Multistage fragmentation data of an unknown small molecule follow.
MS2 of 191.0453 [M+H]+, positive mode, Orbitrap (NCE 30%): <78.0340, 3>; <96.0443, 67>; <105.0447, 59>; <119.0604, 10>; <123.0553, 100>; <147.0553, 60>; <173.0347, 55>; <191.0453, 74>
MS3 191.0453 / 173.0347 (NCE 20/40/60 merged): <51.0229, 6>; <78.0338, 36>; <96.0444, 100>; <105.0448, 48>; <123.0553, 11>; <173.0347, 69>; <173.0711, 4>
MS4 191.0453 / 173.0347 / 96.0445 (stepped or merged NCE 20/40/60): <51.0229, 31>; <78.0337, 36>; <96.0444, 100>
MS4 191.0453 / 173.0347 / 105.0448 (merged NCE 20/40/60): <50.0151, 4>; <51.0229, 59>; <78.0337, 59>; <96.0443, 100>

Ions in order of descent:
C9H7N2O3+, minus H2O gives C9H5N2O2+
Suggest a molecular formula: C9H6N2O3
Translate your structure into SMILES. O=C(O)c1cnc2ccccn2c1=O
